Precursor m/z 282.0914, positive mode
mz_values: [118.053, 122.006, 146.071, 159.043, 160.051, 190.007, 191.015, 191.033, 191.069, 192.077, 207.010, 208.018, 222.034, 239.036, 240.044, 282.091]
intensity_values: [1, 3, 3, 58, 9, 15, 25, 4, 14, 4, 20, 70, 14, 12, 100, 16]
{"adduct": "[M+H]+", "formula": "C12H15N3O3S", "fragments": "240.044 C9H10N3O3S+, 208.018 C8H6N3O2S+, 159.043 C8H5N3O+", "neutral_losses": "C3H6 (propene) to 240.044", "class": "Organoheterocyclic compounds > Benzimidazoles", "smiles": "c1([S+]([O-])CCC)ccc2nc(NC(=O)OC)[nH]c2c1", "name": "Ricobendazole", "instrument": "Orbitrap ID-X", "collision_energy": "NCE 20/30/60 merged"}
